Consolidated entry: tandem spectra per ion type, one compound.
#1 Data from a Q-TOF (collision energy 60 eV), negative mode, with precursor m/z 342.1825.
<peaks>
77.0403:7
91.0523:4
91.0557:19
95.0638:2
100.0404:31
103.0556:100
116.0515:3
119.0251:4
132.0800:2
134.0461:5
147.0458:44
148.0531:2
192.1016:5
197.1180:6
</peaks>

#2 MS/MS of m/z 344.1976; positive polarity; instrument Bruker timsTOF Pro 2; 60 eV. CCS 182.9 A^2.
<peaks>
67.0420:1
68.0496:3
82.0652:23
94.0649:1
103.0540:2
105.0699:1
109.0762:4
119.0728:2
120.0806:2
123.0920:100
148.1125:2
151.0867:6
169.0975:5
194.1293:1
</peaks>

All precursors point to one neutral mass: 343.1898 from 342.1825 as [M-H]-; 343.1903 from 344.1976 as [M+H]+.
{"formula": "C19H25N3O3", "fragments": "from the [M-H]- precursor, 147.0458 C9H7O2-, 103.0556 C8H7-, 100.0404 C4H6NO2-, 91.0557 C7H7-, 77.0403 C6H5-", "smiles": "C(c1ccccc1)C(C(=O)O)N(CC)C(=O)Cc1c(C)nn(C)c1C"}
